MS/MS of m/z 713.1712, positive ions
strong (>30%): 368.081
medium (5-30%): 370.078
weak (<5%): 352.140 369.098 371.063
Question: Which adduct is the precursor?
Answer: [2M+Na]+
Question: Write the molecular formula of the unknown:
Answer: C14H20ClN3O3S
Question: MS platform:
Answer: Bruker timsTOF Pro 2
Question: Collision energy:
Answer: 20 eV
Question: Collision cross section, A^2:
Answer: 234.7
